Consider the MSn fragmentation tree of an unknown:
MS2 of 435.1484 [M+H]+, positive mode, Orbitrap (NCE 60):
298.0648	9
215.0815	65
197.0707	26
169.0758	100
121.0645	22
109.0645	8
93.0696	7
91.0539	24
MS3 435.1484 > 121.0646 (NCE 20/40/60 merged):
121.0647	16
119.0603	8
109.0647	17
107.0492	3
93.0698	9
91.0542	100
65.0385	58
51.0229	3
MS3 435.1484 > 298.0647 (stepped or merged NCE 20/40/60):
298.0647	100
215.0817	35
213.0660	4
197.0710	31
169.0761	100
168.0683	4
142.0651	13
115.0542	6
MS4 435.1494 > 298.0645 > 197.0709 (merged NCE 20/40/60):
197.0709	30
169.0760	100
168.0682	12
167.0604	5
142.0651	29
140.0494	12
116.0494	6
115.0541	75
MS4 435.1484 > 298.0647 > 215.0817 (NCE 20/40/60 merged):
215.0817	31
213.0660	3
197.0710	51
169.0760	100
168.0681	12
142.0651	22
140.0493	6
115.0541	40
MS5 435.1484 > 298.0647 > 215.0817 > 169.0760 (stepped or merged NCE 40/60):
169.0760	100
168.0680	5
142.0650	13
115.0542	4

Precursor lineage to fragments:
C23H23N4O3S+ -(C15H14N4O2S)-> C8H9O+
C23H23N4O3S+ -(C8H11NO)-> C15H12N3O2S+
Formula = C23H22N4O3S
Smiles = COc1ccccc1CNC(=O)CSc1nc2c(-c3ccccc3)c[nH]c2c(=O)n1C
